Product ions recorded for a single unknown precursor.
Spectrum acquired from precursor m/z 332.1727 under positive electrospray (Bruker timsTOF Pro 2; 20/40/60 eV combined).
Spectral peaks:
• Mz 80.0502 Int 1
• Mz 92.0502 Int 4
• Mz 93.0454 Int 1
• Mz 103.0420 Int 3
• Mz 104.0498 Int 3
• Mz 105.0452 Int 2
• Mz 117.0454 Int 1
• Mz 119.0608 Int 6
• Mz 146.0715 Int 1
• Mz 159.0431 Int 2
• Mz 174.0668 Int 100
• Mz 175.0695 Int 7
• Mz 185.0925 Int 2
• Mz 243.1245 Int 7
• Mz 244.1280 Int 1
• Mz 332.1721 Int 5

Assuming [M+H]+, subtracting the adduct gives 332.1727 - 1.0073 = 331.1654 Da for the neutral.
For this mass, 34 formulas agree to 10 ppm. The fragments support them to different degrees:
C8H23ClFN9O2 +2.1 ppm, 72%
C16H21N5O3 +3.0 ppm, 93%
C10H22N9O2P +6.1 ppm, 20%
C11H19F2N9O -8.0 ppm, 20%
C21H21N3O -9.2 ppm, 87%
The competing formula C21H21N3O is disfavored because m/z 243.1245, explained by C16H21N5O3 as C13H15N4O+, is not a subformula ion of it.
Note: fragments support C16H21N5O3 best. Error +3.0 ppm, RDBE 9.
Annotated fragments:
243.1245 C13H15N4O+, loss of C3H7NO2
174.0668 C9H8N3O+, loss of C7H14N2O2
119.0608 C7H7N2+, loss of C9H15N3O3
92.0502 C6H6N+, loss of C10H16N4O3
Cleaved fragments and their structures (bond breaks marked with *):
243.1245 *C1CCN(C(=O)c2cnn(C)c2-n2cccc2)C1
174.0668 *C(=O)c1cnn(C)c1-n1cccc1
The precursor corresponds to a C16H21N5O3 species with structure n1(-c2c(C(=O)N3CCC(OC(=O)N(C)C)C3)cnn2C)cccc1.
